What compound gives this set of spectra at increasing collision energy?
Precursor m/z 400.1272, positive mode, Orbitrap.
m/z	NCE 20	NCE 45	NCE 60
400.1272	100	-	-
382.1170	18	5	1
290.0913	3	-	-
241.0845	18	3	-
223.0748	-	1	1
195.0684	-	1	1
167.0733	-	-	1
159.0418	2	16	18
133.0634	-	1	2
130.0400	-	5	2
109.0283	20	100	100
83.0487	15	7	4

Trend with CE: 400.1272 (C21H17F3N3O2+) dominant early, 109.0283 (C6H5O2+) dominant late.
So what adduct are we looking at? [M+H]+
Which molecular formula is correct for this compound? C21H16F3N3O2
Report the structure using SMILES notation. Cc1occc1C(=O)Nc1nn(Cc2ccc(C(F)(F)F)cc2)c2ccccc12
Name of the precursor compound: NP-G2-044
